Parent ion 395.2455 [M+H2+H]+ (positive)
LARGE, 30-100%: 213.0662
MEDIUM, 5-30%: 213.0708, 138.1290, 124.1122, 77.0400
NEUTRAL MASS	392.2212
FORMULA	C23H28N4O2
FRAGMENTS	213.0662 C12H9N2O2+, 138.1290 C9H16N+, 124.1122 C8H14N+, 77.0400 C6H5+
DIAGNOSTIC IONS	77.0400 = phenyl
GROUPS	tertiary amine, urea, benzene ring, pyridine, piperidine
SMILES	O=C(Nc1ccnc(Oc2ccccc2)c1)N1CCC2C(CCCN2C2CC2)C1
NAME	1-cyclopropyl-N-(2-phenoxypyridin-4-yl)-decahydro-1,6-naphthyridine-6-carboxamide
INSTRUMENT	Bruker timsTOF Pro 2
COLLISION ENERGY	40 eV
CCS	206.8
